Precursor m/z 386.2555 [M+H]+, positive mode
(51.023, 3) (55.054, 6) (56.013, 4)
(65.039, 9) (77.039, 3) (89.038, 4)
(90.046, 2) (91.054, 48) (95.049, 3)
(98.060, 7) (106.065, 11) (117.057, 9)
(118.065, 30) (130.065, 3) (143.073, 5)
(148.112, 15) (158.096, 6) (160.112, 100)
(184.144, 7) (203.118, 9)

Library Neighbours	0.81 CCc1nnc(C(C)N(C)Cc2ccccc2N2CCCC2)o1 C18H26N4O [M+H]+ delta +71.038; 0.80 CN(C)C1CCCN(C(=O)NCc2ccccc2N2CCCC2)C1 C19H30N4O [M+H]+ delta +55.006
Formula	C21H31N5O2
Fragments	160.112 C11H14N+, 148.112 C10H14N+, 118.065 C8H8N+, 106.065 C7H8N+, 91.054 C7H7+
Smiles	O=C(NCc1ccccc1N1CCCC1)N1CCN(C(=O)N2CCCC2)CC1
Instrument	Orbitrap ID-X, MSn scans merged into one pseudo-MS2
Collision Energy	NCE 20/30/40/60 merged
